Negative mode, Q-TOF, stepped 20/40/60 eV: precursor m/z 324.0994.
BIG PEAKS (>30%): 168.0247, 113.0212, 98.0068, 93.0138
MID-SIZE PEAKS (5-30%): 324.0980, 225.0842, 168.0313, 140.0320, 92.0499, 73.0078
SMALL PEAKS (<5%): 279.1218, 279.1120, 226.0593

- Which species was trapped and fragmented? [M-H]-
- Identify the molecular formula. C15H17F2N3OS
- Enter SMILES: CCC(NC(=O)NCc1cc(F)cc(F)c1)c1nc(C)cs1
